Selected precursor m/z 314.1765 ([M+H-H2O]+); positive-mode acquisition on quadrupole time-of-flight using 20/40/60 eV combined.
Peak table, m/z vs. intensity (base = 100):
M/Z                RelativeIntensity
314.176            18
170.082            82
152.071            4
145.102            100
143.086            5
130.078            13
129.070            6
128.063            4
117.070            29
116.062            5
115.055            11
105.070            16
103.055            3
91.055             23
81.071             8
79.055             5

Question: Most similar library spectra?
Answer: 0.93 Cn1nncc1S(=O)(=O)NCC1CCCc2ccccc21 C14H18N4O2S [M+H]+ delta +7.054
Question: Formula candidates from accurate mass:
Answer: C10H27FN5O4P (+4.0 ppm), C19H25NO4 (+4.3 ppm), C9H27Cl2N9 (+9.5 ppm), C10H24F3N7S (+9.6 ppm); 28 CHNOPSFCl formulas within 10 ppm
Question: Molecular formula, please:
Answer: C19H25NO4
Question: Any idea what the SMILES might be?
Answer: CC1(C)CN(C(=O)C2(CC(=O)O)CCOCC2)C1c1ccccc1
